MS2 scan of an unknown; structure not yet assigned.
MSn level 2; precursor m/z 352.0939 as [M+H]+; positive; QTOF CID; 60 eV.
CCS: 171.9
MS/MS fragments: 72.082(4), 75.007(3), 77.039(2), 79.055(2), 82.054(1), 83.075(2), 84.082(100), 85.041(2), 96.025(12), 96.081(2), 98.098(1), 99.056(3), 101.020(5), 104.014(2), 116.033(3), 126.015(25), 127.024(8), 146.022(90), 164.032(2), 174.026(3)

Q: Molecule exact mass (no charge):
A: 351.0864
Q: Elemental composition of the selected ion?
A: C13H17F3N3O3S+
Q: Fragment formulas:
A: 146.022 C6H3F3N+; 126.015 C6H2F2N+; 84.082 C5H10N+; 72.082 C4H10N+
Q: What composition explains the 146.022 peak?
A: C6H3F3N+
Q: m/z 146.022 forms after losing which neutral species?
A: C7H14N2O3S
Q: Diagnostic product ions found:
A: 72.082 = valine immonium
Q: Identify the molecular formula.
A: C13H16F3N3O3S
Q: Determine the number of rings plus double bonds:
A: 6
Q: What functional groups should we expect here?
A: lactam; sulfonamide; pyridine; piperazine; trifluoromethyl
Q: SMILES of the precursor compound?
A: CC(C)C1C(=O)NCCN1S(=O)(=O)c1ccc(C(F)(F)F)nc1
